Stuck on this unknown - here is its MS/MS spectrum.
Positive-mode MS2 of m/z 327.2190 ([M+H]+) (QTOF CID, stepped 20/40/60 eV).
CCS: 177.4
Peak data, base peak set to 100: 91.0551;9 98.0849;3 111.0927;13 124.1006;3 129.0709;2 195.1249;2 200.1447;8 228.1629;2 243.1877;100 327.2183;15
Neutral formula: C19H26N4O. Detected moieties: tertiary amine; benzene ring; piperazine. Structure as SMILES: C1(CCN2CCN(C)C(c3nc(C)no3)C2)CC1c1ccccc1.
